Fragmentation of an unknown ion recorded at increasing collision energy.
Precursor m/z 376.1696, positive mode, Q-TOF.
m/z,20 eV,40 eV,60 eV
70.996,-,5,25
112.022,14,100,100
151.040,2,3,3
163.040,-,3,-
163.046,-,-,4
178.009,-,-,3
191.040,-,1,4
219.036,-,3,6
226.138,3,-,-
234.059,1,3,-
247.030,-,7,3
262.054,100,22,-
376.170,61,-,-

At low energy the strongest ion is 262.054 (C13H12NO3S+), but at high energy 112.022 (C5H6NS+) outgrows it.
What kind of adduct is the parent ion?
[M+H]+
Formula:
C19H25N3O3S
2D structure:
CNCC1CCN(C(=O)c2ccc(OCc3csc(C)n3)c(OC)c2)C1
